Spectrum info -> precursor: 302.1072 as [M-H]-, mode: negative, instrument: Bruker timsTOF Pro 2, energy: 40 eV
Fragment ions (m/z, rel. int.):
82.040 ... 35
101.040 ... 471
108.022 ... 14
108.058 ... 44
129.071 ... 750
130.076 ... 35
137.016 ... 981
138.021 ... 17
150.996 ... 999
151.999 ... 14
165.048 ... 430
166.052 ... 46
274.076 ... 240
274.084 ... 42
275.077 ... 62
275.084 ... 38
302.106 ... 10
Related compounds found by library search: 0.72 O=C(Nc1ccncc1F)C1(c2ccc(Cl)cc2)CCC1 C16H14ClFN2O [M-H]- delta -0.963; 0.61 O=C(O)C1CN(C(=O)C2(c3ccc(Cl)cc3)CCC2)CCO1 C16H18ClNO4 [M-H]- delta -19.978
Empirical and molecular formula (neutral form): C16H18ClN3O
Molecular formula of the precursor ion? C16H17ClN3O-
Give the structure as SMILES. CCn1nccc1NC(=O)C1(c2ccc(Cl)cc2)CCC1
